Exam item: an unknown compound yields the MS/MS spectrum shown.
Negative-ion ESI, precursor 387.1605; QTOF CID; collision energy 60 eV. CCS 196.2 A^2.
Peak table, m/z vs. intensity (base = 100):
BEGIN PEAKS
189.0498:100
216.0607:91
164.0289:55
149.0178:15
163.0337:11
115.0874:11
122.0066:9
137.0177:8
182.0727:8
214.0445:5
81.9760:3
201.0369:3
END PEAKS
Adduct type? [M-H]-. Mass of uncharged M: 388.1681. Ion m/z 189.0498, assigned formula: C10H9N2S-. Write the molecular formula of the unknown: C18H24N6O2S. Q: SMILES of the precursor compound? c1nc(NC2C3CN(C(=O)C(CCC)NC(N)=O)CC32)c2c(C)csc2n1.
